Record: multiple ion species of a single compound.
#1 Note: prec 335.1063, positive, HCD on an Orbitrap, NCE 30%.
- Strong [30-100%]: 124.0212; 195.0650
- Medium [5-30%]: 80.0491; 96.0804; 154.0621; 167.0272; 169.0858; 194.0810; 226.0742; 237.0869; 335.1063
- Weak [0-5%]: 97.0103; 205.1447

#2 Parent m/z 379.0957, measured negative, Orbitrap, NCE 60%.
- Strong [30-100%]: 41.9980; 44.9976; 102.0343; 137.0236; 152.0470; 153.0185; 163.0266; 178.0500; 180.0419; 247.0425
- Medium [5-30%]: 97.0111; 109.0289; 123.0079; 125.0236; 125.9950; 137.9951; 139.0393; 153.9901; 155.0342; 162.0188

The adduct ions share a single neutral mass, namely 334.0990 from 335.1063 as [M+H]+; 334.0975 from 379.0957 as [M+HCOO]-.
Formula	C16H18N2O4S
Fragments	from the [M+HCOO]- precursor, 180.0419 C9H8O4-, 178.0500 C9H8NO3-, 152.0470 C8H8O3-, 97.0111 C5H5S-, 41.9980 CNO-
Smiles	COc1cc(C(=O)NN=Cc2ccsc2C)cc(OC)c1OC
Name	3,4,5-trimethoxy-N'-[(2-methyl-3-thienyl)methylene]benzohydrazide
